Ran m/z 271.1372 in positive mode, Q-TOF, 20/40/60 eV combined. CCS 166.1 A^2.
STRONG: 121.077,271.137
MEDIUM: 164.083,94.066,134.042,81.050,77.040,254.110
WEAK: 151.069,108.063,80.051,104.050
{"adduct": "[M+H]+", "formula": "C12H16F2N4O", "name": "3,3-difluoro-N-(4,5,6,7-tetrahydro-1H-indazol-5-yl)pyrrolidine-1-carboxamide", "smiles": "O=C(NC1CCc2[nH]ncc2C1)N1CCC(F)(F)C1"}
